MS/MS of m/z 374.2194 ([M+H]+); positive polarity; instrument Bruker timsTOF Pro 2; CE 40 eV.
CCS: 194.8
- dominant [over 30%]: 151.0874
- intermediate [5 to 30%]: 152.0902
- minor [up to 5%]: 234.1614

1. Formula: C19H27N5O3
2. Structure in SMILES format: C1(c2nnc(C3CCCO3)o2)CCCCN1C(=O)c1cc(C(C)C)nn1C
